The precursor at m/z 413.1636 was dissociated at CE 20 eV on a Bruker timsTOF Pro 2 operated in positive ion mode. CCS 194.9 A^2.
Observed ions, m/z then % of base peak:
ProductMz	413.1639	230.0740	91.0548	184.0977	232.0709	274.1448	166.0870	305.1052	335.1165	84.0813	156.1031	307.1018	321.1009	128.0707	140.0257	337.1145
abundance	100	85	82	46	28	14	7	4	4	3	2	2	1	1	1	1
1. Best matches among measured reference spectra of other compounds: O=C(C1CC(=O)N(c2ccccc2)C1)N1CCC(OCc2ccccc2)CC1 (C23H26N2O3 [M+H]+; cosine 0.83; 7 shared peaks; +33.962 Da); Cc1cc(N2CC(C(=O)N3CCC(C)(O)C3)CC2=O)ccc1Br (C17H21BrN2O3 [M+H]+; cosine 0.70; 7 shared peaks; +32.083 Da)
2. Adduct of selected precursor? [M+H]+
3. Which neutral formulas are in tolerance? C23H25ClN2O3 (+2.3 ppm), C20H26ClF5O (-7.1 ppm), C28H25ClO (-7.4 ppm); 160 CHNOPSFCl formulas within 10 ppm
4. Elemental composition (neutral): C23H25ClN2O3
5. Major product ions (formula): 335.1165 C17H20ClN2O3+; 305.1052 C16H18ClN2O2+; 274.1448 C16H20NO3+; 184.0977 C9H14NO3+; 166.0870 C9H12NO2+; 91.0548 C7H7+; 84.0813 C5H10N+
6. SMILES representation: O=C(C1CC(=O)N(c2cccc(Cl)c2)C1)N1CCC(OCc2ccccc2)CC1
